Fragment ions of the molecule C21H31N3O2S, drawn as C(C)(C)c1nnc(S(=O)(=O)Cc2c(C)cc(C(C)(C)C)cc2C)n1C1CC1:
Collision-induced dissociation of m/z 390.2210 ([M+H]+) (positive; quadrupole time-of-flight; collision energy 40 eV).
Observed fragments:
175.1487   1.00 = C13H19+
270.1966   0.59
326.2591   0.34
124.0878   0.24 = C6H10N3+
133.1018   0.11
119.0860   0.10 = C9H11+
228.1497   0.09
284.2113   0.09
160.1247   0.06 = C12H16+
152.1187   0.06 = C8H14N3+
229.1559   0.05
164.1183   0.04
161.1322   0.04 = C12H17+
145.1012   0.04 = C11H13+
147.1178   0.04 = C11H15+
269.1872   0.03
Ion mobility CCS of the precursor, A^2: 196.5
